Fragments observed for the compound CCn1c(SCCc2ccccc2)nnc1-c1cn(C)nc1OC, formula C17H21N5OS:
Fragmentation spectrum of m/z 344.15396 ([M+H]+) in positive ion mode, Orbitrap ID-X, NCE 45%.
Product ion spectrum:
+++ (>30%) at m/z 105.06941 [C8H9+] / 212.05978 [C7H10N5OS+] / 240.09109 [C9H14N5OS+].
++ (5-30%) at m/z 138.06566 / 344.15411 [C17H22N5OS+].
+ (<5%) at m/z 197.03610 / 225.06764 [C8H11N5OS+].
